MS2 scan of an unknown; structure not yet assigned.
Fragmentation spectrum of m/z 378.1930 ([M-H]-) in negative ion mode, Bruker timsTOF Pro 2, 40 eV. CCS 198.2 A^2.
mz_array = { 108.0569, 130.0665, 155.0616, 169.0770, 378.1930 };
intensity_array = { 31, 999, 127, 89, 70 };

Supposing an [M-H]- ion, M works out to 378.1930 + 1.0073 = 379.2003 Da.
Taking C21H25N5O2 from the 42 candidates at 10 ppm (-1.4 ppm error, RDBE 12).
Assign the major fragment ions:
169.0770 C11H9N2-, loss of C10H15N3O2
155.0616 C10H7N2-, loss of C11H17N3O2
130.0665 C9H8N-, loss of C12H16N4O2
108.0569 C5H6N3-, loss of C16H18N2O2
Compound: COC1CC(CNC(=O)c2c(C)[nH]c3ccccc23)N(c2cc(C)ncn2)C1; Formula: C21H25N5O2
